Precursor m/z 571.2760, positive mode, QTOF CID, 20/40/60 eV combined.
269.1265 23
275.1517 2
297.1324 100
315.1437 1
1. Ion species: [2M+Na]+
2. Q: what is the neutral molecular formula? C14H18N4O2
3. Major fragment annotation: 297.1324 C14H18N4NaO2+
4. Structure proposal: COc1cccc(-c2nnn(C3CCCCC3O)n2)c1
